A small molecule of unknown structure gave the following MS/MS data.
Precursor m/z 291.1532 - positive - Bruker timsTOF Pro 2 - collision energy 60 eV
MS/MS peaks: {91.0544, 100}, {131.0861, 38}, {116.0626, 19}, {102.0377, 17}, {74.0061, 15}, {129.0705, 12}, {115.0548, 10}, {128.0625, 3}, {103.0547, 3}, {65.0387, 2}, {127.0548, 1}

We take [M+H]+, so the intact neutral weighs 291.1532 - 1.0073 = 290.1459 Da.
Within 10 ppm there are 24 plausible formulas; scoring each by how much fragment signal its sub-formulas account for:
C16H22N2OS +2.2 ppm, 100%
C21H19F -4.0 ppm, 86%
C18H23ClO +7.5 ppm, 86%
C9H19FN8S +7.5 ppm, 96%
C18H20F2O -7.9 ppm, 86%
Top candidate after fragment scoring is C16H22N2OS at +2.2 ppm with RDBE 7.
Formulas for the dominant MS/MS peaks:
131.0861 C10H11+, loss of C6H12N2OS
129.0705 C10H9+, loss of C6H14N2OS
128.0625 C10H8+, loss of C6H15N2OS
116.0626 C9H8+, loss of C7H15N2OS
115.0548 C9H7+, loss of C7H16N2OS
103.0547 C8H7+, loss of C8H16N2OS
102.0377 C4H8NS+, loss of C12H15NO
91.0544 C7H7+, loss of C9H16N2OS; benzyl/tropylium
74.0061 C2H4NS+, loss of C14H19NO
Likely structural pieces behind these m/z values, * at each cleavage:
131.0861 *C1CC(C)c2ccccc21
129.0705 *C1CC(C)c2ccccc21
116.0626 *C1CC(*)c2ccccc21
115.0548 *C1CC(*)c2ccccc21
These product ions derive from CC1CC(NC(=O)CC2CSCCN2)c2ccccc21, molecular formula C16H22N2OS.
